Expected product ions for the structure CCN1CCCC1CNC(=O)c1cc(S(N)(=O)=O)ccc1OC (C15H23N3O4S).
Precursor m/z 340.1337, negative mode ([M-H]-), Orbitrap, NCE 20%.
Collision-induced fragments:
{79.9805 | 20% [H2NO2S-]; 156.0115 | 52%; 186.0219 | 23%; 340.1322 | 100% [C15H22N3O4S-]}
